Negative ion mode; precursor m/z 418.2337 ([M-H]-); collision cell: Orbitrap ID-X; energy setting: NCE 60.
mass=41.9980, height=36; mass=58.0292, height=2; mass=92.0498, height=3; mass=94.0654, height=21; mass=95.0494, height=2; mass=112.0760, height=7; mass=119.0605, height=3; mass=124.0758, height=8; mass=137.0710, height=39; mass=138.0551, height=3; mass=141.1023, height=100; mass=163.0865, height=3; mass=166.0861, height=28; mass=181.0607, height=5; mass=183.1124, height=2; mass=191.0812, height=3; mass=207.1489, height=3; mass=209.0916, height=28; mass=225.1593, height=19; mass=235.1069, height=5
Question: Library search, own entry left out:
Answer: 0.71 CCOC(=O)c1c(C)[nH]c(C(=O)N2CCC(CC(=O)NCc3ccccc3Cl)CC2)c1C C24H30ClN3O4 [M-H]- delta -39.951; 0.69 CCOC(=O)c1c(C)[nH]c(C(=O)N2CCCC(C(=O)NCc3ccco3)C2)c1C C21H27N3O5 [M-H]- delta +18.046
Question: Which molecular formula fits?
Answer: C22H33N3O5
Question: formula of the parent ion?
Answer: C22H32N3O5-
Question: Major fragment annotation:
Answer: 141.1023 C7H13N2O-; 137.0710 C7H9N2O-; 41.9980 CNO-
Question: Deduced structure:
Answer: CCOC(=O)c1c(C)[nH]c(C(=O)N2CCC(CC(=O)NCC3CCCO3)CC2)c1C
